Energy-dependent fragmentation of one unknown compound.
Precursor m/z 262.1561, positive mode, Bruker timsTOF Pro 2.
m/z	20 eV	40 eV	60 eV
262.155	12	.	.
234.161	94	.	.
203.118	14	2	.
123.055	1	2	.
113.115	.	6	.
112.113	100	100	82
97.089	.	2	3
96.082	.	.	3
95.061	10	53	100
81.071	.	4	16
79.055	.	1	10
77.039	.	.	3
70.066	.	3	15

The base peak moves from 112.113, C7H14N+, at the lowest energy to 95.061, C5H7N2+, at the highest.
adduct: [M+H-CH3OH]+
fragments: 234.161 C13H20N3O+, 203.118 C12H15N2O+, 112.113 C7H14N+, 95.061 C5H7N2+, 81.071 C6H9+, 79.055 C6H7+, 70.066 C4H8N+
formula: C15H23N3O3
smiles: COC(=O)C1(N(C)C(=O)Cc2cc(C)[nH]n2)CCCCC1
